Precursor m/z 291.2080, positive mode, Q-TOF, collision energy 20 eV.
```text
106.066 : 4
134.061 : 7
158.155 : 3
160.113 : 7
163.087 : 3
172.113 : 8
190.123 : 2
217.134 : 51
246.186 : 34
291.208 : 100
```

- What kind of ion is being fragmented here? [M+H]+
- Formulas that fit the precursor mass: C14H27FN2O3 (+0.5 ppm), C10H26N8S (+2.1 ppm), C17H26N2O2 (+4.5 ppm), C14H30N2O2S (-7.2 ppm), C10H23FN8O (+9.8 ppm); 10 CHNOPSFCl formulas within 10 ppm
- What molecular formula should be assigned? C17H26N2O2
- PRECURSOR_FORMULA: C17H27N2O2+
- Peak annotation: 246.186 C16H24NO+; 217.134 C13H17N2O+; 172.113 C12H14N+; 163.087 C9H11N2O+; 160.113 C11H14N+; 134.061 C8H8NO+; 106.066 C7H8N+
- Elucidated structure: CC(C)COC1CCN(C(C(N)=O)c2ccccc2)CC1
